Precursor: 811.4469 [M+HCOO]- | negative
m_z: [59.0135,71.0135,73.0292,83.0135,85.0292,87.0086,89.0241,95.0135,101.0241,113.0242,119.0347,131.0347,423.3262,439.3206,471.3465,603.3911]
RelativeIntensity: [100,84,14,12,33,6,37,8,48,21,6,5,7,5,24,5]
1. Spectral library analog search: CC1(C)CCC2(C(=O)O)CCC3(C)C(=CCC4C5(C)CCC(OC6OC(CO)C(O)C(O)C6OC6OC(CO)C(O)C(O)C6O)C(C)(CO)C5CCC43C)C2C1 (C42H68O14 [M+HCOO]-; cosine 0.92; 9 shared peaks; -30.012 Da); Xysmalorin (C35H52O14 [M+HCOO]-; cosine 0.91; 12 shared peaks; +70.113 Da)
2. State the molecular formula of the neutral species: C41H66O13
3. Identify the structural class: Prenol lipids / Triterpenoids
4. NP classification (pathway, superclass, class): Terpenoids > Triterpenoids
5. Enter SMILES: CC1(C)CCC2(C(=O)O)CCC3(C)C(=CCC4C5(C)CCC(OC6OCC(O)C(O)C6OC6OC(CO)C(O)C(O)C6O)C(C)(CO)C5CCC43C)C2C1
6. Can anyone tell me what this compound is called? Cauloside C
7. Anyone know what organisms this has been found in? Hedera taurica, Caulophyllum thalictroides and 10 more
8. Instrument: Orbitrap ID-X
9. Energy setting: 60% (normalized)
